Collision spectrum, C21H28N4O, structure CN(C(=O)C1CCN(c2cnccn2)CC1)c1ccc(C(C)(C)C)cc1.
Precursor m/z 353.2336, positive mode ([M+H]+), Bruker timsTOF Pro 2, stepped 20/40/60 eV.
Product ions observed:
m/z, Intensity
353.2343, 100
190.0986, 100
172.0883, 6
164.1443, 7
162.1044, 46
160.0871, 4
147.0908, 2
146.0724, 2
108.0566, 54
81.0459, 2
79.0303, 4
